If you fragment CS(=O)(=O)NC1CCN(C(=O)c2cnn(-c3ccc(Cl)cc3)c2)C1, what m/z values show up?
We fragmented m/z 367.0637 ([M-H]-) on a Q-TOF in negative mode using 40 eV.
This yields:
63.963 77 O2S-
78.974 69 HNO2S-
78.986 147 CH3O2S-
93.997 386 CH4NO2S-
134.028 64 C4H8NO2S-
161.038 42 C5H9N2O2S-
163.055 999
177.023 128 C9H6ClN2-
CCS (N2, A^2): 182.6
